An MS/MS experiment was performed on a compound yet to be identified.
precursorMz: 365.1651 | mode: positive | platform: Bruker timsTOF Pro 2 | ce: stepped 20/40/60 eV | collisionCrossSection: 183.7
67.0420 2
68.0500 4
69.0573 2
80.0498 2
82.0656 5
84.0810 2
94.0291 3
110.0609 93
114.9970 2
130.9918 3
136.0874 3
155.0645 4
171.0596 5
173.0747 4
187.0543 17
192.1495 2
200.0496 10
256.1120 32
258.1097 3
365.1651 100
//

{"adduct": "[M+H]+", "neutral_mass": "364.1569", "precursor_ion": "C17H25N4O3S+", "formula": "C17H24N4O3S", "rdbe": "8", "smiles": "Cc1ccc(OC2CCN(S(=O)(=O)c3cn(CC(C)C)cn3)C2)cn1"}
